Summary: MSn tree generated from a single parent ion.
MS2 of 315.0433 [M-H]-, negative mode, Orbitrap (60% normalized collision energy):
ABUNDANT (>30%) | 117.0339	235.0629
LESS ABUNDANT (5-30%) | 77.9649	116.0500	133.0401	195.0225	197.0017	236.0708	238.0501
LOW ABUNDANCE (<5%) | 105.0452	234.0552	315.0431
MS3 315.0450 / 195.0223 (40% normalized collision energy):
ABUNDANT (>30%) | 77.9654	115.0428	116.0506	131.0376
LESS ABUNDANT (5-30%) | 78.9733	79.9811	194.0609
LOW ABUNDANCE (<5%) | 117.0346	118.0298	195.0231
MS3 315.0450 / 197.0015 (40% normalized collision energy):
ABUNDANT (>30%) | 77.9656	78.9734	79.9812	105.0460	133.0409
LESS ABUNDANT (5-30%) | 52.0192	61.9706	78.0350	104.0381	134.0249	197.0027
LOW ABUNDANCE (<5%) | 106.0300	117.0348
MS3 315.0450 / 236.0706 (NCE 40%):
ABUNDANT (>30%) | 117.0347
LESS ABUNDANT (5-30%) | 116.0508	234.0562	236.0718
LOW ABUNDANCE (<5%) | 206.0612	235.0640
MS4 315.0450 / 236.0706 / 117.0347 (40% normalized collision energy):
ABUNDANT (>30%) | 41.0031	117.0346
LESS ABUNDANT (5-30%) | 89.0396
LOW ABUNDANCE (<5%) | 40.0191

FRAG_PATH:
C15H11N2O4S-, minus HNO2S gives C15H10NO2-, minus C7H5NO gives C8H5O-
Suggest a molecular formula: C15H12N2O4S
Which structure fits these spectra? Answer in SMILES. NS(=O)(=O)c1ccc(Nc2cc(=O)oc3ccccc23)cc1
